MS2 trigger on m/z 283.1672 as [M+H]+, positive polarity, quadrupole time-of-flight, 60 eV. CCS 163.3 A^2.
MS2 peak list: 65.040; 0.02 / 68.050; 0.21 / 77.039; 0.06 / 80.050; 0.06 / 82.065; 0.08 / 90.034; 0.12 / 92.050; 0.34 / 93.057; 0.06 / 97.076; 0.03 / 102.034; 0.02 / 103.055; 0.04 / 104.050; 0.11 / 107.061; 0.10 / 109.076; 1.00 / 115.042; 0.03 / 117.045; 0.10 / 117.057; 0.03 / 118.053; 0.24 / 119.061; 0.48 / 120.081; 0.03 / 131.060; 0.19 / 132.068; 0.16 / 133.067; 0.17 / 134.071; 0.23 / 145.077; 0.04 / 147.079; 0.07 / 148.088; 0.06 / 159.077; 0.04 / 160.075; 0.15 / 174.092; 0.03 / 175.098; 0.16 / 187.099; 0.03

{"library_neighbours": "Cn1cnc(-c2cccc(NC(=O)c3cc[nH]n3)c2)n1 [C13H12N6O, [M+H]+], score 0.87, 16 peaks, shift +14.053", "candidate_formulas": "C15H18N6 (+2.2 ppm), C14H23ClN4 (-4.3 ppm), C9H20F2N6O2 (-5.9 ppm); 18 CHNOPSFCl formulas within 10 ppm", "formula": "C15H18N6", "rdbe": "10", "groups": "aniline nitrogen, benzene ring, pyrazole", "smiles": "Cc1n[nH]c(C)c1CNc1cccc(-c2ncn(C)n2)c1"}
